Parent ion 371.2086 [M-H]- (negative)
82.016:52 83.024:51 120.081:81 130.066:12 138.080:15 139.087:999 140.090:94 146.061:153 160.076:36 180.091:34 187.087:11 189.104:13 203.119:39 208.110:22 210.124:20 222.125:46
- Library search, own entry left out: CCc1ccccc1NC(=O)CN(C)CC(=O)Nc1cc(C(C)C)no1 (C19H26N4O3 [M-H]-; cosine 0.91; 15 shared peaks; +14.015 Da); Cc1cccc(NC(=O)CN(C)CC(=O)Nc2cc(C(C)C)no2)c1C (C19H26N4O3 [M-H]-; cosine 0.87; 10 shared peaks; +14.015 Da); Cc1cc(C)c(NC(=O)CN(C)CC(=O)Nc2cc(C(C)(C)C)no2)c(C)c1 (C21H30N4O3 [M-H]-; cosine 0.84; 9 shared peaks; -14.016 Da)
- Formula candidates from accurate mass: C20H36O2S2 (+0.5 ppm), C20H28N4O3 (-0.7 ppm), C18H27F3N4O (+5.9 ppm); 50 CHNOPSFCl formulas within 10 ppm
- Elemental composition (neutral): C20H28N4O3
- Best-matching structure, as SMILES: c1(C(C)(C)C)cc(NC(=O)CN(C)CC(=O)Nc2ccccc2CC)on1
- MS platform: Bruker timsTOF Pro 2
- CE: 40 eV
- Collision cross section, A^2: 197.4
